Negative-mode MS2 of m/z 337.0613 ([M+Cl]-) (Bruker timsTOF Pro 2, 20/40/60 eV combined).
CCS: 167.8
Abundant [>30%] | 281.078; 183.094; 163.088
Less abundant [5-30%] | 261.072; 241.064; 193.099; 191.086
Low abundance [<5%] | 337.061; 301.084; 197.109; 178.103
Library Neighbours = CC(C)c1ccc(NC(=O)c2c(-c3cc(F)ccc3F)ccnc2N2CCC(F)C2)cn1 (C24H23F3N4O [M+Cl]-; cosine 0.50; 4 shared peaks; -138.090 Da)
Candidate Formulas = C14H19ClO5 (-0.7 ppm), C9H16F2N2O7 (-2.2 ppm), C10H17F3N2O3S (+2.3 ppm), C10H20FO7P (-3.9 ppm), C16H15FN2OS (+9.9 ppm); 53 CHNOPSFCl formulas within 10 ppm
Formula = C10H17F3N2O3S
Smiles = FC(F)(F)CC(=O)N1CCCC(CNS(C)(=O)=O)C1
